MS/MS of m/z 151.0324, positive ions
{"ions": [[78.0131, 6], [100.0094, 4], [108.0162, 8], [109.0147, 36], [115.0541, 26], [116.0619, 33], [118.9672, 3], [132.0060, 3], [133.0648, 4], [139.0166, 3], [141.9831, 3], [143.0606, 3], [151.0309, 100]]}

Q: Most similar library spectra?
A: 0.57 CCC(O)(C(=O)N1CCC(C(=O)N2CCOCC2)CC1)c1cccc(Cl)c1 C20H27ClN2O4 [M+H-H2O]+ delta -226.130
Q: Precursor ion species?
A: [M+H-2H2O]+
Q: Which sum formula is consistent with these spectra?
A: C7H10N2O2S
Q: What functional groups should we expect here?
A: carboxylic acid, tertiary amine, thiazole
Q: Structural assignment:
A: CN(C)C(C(=O)O)c1cscn1
Q: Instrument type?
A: Orbitrap ID-X
Q: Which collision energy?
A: NCE 20%
